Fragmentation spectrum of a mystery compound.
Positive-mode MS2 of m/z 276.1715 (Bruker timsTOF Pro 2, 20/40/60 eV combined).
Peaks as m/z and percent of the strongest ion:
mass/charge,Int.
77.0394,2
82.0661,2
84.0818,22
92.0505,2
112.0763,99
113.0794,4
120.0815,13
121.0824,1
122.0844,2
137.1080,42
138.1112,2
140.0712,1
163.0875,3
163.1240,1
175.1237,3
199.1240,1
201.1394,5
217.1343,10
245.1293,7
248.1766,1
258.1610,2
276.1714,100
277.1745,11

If [M+H]+ is correct, the neutral compound is 276.1715 - 1.0073 = 275.1642 Da.
Accurate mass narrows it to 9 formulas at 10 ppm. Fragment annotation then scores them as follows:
C12H22FN3O3 -1.1 ppm, 61%
C13H26NO3P -2.9 ppm, 43%
C15H21N3O2 +3.1 ppm, 81%
C8H18FN9O +8.7 ppm, 76%
C12H25N3O2S -9.2 ppm, 61%
The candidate C15H21N3O2 wins on explained fragment intensity; error +3.1 ppm, RDBE 7.
Top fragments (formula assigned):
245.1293 C14H17N2O2+, loss of methylamine (CH5N)
217.1343 C13H17N2O+, loss of C2H5NO
201.1394 C13H17N2+, loss of C2H5NO2
137.1080 C8H13N2+, loss of C7H9NO2
120.0815 C8H10N+, loss of C7H12N2O2
112.0763 C6H10NO+, loss of C9H12N2O
84.0818 C5H10N+, loss of C10H12N2O2; tetrahydropyridinium (piperidine type)
Answer: N-(3-ethyl-6-methylpyridin-2-yl)-1-methyl-6-oxopiperidine-2-carboxamide; C15H21N3O2; CCc1ccc(C)nc1NC(=O)C1CCCC(=O)N1C
